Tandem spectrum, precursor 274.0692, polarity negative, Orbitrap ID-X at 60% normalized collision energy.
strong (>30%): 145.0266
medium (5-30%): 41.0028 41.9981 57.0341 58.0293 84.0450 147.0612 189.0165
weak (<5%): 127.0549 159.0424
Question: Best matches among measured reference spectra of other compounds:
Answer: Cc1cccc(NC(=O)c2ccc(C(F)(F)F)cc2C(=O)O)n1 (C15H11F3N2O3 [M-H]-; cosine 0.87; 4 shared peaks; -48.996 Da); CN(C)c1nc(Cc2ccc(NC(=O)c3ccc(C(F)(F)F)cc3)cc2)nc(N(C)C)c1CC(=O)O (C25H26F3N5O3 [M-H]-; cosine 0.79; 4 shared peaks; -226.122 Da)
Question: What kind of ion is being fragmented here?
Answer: [M-H]-
Question: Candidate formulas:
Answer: C12H12F3NO3 (-1.6 ppm), C7H18NO8P (-1.9 ppm), C6H13F3N5O2P (+2.1 ppm), C9H13N3O7 (+4.1 ppm); 17 CHNOPSFCl formulas within 5 ppm
Question: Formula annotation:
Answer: C12H12F3NO3
Question: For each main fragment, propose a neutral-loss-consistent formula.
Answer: 145.0266 C7H4F3-, 84.0450 C4H6NO-, 57.0341 C3H5O-, 41.9981 CNO-, 41.0028 C2HO-
Question: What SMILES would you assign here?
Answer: FC(F)(F)c1cccc(C(C)(NC(C)=O)C(=O)O)c1
